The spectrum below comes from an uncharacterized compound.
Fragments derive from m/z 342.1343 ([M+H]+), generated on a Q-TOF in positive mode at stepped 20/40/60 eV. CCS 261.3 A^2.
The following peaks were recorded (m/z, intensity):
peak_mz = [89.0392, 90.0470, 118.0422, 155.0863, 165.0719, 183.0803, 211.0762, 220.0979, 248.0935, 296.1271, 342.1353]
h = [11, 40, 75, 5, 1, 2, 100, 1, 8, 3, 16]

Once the [M+H]+ adduct is accounted for, M = 342.1343 - 1.0073 = 341.1270 Da.
Of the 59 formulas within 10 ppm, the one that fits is C19H19NO5 (+2.1 ppm, RDBE 11).
Product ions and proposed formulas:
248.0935 C13H14NO4+, loss of C6H6O
211.0762 C14H11O2+, loss of C5H9NO3
155.0863 C12H11+, loss of C7H9NO5
118.0422 C8H6O+, loss of C11H14NO4
90.0470 C7H6+, loss of C12H14NO5
89.0392 C7H5+, loss of C12H15NO5
Structural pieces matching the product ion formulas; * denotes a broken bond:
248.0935 *Cc1ccc(C(=O)N2CCOC(C(=O)O)C2)cc1
211.0762 *C(=O)c1ccc(COc2ccccc2)cc1
118.0422 *Cc1ccc(C(*)=O)cc1
90.0470 *Cc1ccc(*)cc1
These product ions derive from O=C(O)C1CN(C(=O)c2ccc(COc3ccccc3)cc2)CCO1, molecular formula C19H19NO5.
Why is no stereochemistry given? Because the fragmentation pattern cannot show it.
